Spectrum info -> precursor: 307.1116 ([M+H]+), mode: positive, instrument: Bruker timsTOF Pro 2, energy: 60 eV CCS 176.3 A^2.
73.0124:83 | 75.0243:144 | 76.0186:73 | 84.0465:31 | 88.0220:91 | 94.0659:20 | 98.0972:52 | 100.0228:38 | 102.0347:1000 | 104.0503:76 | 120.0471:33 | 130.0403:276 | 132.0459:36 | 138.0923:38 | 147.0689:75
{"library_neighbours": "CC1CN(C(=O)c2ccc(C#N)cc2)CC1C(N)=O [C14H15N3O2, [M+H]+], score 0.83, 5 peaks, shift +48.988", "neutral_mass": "306.1038", "candidate_formulas": "C15H18N2O3S (+1.7 ppm), C13H15FN6S (-6.4 ppm), C15H18F4S (-7.2 ppm), C14H21Cl2FN2 (-7.4 ppm); 50 CHNOPSFCl formulas within 10 ppm", "formula": "C15H18N2O3S", "fragments": "147.0689 C9H9NO+; 138.0923 C8H12NO+; 104.0503 C7H6N+; 102.0347 C7H4N+; 98.0972 C6H12N+; 88.0220 C3H6NS+; 75.0243 C6H3+; 73.0124 C3H5S+", "rdbe": "8", "name": "4-[2-(2,6-dimethyl-1-oxo-1lambda4-thiomorpholin-4-yl)-2-oxoethoxy]benzonitrile", "smiles": "CC1CN(C(=O)COc2ccc(C#N)cc2)CC(C)S1=O"}
